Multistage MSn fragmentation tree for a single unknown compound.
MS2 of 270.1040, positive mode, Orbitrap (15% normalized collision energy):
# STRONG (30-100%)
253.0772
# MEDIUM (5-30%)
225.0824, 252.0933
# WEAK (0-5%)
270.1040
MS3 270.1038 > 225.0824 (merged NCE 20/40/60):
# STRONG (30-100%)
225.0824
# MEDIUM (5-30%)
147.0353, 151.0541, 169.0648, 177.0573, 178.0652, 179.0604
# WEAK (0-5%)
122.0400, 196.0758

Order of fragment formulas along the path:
C15H13FN3O+ -(CH3NO)-> C14H10FN2+
How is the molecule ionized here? [M+H]+
Give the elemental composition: C15H12FN3O
Which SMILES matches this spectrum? NC1N=C(c2ccccc2)c2cccc(F)c2NC1=O
